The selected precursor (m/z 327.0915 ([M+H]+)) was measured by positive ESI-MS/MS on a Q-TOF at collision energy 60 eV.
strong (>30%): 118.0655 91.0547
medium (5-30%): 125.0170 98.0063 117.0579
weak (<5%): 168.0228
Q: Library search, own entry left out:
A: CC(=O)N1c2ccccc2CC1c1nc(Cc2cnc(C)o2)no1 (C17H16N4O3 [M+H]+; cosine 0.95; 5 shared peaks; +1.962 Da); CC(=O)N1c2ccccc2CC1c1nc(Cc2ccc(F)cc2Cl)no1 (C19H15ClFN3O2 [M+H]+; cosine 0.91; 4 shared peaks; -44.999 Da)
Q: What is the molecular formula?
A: C16H14N4O2S
Q: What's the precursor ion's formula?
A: C16H15N4O2S+
Q: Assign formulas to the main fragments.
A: 118.0655 C8H8N+; 117.0579 C8H7N+; 98.0063 C4H4NS+; 91.0547 C7H7+
Q: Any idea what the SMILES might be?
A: CC(=O)N1c2ccccc2CC1c1nc(Cc2cncs2)no1
